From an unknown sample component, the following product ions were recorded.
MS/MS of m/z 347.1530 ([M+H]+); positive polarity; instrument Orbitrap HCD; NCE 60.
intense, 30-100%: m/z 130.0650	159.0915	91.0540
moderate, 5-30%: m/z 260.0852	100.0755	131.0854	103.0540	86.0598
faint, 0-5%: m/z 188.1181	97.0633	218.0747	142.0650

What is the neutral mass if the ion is [M+H]+? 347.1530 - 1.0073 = 346.1457 Da.
32 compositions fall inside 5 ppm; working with C17H22N4O2S (-1.8 ppm; RDBE 9).
Explained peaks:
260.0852 C13H14N3OS+, loss of morpholine (C4H9NO)
103.0540 C8H7+, loss of C9H16N4O2S
100.0755 C5H10NO+, loss of C12H13N3OS; methylene-morpholinium
91.0540 C7H7+, loss of C10H16N4O2S; benzyl/tropylium
86.0598 C4H8NO+, loss of C13H15N3OS
The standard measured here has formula C17H22N4O2S and structure Cn1c(CCc2ccccc2)nnc1SCC(=O)N1CCOCC1.
